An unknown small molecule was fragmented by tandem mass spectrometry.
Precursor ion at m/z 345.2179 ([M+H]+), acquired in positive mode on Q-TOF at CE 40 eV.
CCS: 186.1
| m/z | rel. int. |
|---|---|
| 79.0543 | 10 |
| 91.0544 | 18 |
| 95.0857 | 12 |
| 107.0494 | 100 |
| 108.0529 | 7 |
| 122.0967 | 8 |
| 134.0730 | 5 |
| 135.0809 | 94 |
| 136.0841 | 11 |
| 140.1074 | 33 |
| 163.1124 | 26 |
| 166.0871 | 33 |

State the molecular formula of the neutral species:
C20H28N2O3
Functional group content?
urea, benzene ring, pyrrolidine
Structure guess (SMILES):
CCOc1ccccc1C(CC)NC(=O)N1CC2C3CCC(O3)C2C1
Record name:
N-[1-(2-ethoxyphenyl)propyl]-10-oxa-4-azatricyclo[5.2.1.0,2,6]decane-4-carboxamide
